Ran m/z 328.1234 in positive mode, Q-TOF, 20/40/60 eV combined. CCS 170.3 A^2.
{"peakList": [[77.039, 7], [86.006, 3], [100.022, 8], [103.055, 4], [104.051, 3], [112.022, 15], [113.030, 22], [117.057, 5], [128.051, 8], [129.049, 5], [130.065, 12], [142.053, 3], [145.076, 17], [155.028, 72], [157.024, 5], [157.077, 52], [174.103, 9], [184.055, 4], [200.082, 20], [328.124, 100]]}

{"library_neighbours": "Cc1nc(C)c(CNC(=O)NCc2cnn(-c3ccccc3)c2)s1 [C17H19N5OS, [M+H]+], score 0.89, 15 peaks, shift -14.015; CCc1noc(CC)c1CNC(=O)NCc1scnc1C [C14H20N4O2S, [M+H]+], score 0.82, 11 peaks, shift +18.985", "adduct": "[M+H]+", "formula": "C16H17N5OS", "fragments": "200.082 C11H10N3O+; 157.077 C10H9N2+; 155.028 C6H7N2OS+; 145.076 C9H9N2+; 113.030 C5H7NS+", "smiles": "Cc1ncsc1CNC(=O)NCc1cnn(-c2ccccc2)c1", "name": "3-[(4-methyl-1,3-thiazol-5-yl)methyl]-1-[(1-phenyl-1H-pyrazol-4-yl)methyl]urea"}
